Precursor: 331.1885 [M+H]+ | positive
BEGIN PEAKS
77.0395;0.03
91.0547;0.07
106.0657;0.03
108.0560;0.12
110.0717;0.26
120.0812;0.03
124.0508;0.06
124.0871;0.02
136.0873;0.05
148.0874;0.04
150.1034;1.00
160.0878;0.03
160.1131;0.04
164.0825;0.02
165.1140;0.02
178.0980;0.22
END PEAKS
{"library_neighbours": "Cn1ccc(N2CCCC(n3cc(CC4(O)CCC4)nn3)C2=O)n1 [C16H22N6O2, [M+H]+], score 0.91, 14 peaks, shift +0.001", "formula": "C16H22N6O2", "fragments": "178.0980 C9H12N3O+, 150.1034 C8H12N3+, 148.0874 C8H10N3+, 136.0873 C7H10N3+, 124.0508 C5H6N3O+, 110.0717 C5H8N3+, 108.0560 C5H6N3+", "groups": "lactam, alcohol, pyrazole", "smiles": "n1nn(C2CCCN(c3ccn(C)n3)C2=O)cc1CC(O)C1CC1", "instrument": "Bruker timsTOF Pro 2", "collision_energy": "40 eV", "ccs": "185.0"}
